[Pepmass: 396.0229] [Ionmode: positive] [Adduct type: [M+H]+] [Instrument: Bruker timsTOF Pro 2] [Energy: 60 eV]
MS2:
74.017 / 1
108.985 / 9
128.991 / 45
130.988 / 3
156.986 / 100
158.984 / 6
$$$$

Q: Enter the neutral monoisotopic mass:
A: 395.0143
Q: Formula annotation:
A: C16H11ClFN3O4S
Q: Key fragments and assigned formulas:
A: 156.986 C8HN2S+, 128.991 C6H3ClF+
Q: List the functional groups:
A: ester, benzene ring, pyrazole, aryl fluoride, aryl chloride
Q: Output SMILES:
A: Nc1cc(OC(=O)c2ccc(F)cc2Cl)nn1S(=O)(=O)c1ccccc1
